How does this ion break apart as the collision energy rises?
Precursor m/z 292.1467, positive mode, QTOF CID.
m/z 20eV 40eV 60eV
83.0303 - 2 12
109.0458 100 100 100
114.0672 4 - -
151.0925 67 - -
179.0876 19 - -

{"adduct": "[M+H]+", "formula": "C15H18FN3O2", "name": "4-(2-fluorophenyl)-2-methyl-N-[(3-methyl-1,2,4-oxadiazol-5-yl)methyl]butanamide", "smiles": "o1nc(C)nc1CNC(=O)C(C)CCc1ccccc1F"}
